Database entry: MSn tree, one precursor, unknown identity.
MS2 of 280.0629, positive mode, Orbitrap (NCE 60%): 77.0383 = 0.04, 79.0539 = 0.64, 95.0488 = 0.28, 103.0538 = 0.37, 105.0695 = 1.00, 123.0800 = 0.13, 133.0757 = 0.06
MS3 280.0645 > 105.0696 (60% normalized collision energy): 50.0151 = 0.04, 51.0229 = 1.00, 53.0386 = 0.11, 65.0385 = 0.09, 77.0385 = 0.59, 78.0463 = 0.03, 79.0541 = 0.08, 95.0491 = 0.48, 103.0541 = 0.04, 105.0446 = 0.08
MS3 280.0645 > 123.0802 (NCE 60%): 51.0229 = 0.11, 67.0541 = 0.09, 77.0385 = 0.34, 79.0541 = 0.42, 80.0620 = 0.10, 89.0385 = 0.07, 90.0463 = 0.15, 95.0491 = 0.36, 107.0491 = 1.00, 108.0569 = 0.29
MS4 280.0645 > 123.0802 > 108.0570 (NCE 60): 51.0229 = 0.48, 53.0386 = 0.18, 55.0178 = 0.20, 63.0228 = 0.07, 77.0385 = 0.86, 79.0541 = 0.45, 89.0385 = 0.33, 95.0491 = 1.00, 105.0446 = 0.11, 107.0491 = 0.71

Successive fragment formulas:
C13H14NO4S+ -(C5H5NO4S)-> C8H9+
1. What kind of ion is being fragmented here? [M+H]+
2. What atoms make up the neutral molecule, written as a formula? C13H13NO4S
3. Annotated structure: Cc1ccc(S(=O)(=O)NC(=O)c2ccco2)cc1C
